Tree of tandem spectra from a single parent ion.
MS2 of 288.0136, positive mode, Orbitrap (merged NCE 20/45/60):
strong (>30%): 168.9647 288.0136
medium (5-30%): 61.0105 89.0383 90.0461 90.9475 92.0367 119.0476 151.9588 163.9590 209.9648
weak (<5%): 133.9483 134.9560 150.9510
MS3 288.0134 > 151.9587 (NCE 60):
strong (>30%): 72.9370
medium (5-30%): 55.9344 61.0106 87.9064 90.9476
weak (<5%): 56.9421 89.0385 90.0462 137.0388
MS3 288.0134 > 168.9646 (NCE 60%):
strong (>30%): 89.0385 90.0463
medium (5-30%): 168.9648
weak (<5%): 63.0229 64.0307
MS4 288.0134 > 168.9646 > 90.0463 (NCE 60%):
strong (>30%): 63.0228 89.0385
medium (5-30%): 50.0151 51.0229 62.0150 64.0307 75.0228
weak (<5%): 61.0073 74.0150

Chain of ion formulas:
C13H11BrN3+ -(C6H5N3)-> C7H6Br+ -(Br)-> C7H6+
- How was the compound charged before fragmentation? [M+H]+
- What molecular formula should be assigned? C13H10BrN3
- Candidate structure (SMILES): N#Cc1ccc(NCc2cccc(Br)c2)cn1
- Any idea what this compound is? 5-[(3-Bromophenyl)methylamino]pyridine-2-carbonitrile
